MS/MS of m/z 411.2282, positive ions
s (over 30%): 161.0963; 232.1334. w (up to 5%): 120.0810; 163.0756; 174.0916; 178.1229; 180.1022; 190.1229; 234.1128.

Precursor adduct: [M+H]+. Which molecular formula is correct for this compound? C24H30N2O4. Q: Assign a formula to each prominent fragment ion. 232.1334 C14H18NO2+, 190.1229 C12H16NO+, 180.1022 C10H14NO2+, 161.0963 C11H13O+, 120.0810 C8H10N+. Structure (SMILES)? COC(=O)C(Cc1ccccc1)NC(=O)CCNC(=O)c1ccc(C(C)(C)C)cc1. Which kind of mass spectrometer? Orbitrap ID-X. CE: 30% (normalized).
